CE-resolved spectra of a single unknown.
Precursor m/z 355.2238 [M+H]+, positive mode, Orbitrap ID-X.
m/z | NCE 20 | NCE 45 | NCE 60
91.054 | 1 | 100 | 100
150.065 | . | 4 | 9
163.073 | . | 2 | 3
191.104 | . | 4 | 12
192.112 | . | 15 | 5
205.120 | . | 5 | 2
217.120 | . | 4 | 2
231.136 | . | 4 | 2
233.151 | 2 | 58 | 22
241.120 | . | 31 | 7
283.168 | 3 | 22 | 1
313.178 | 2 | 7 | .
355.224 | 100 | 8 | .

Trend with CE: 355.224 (C19H27N6O+) dominant early, 91.054 (C7H7+) dominant late.
FRAGMENTS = 283.168 C15H19N6+, 241.120 C12H13N6+, 233.151 C11H17N6+, 191.104 C8H11N6+, 91.054 C7H7+
FORMULA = C19H26N6O
SMILES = CCC(CO)Nc1nc(NCc2ccccc2)c2ncn(C(C)C)c2n1
NAME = roscovitine
REPORTED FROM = Ophioparma ventosa
